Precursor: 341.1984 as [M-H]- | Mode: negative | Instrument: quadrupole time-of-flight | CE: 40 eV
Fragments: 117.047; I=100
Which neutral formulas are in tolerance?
C19H26N4O2 (+0.3 ppm), C12H26N10S (-1.7 ppm), C18H30O6 (+4.2 ppm), C17H25F3N4 (+7.4 ppm); 32 CHNOPSFCl formulas within 10 ppm
State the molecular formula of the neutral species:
C19H26N4O2
Fragment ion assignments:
117.047 C7H5N2-
DBE:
9
Molecular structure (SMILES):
N(CCCn1cnc2ccccc21)C(=O)CC1CCCCN1C(C)=O
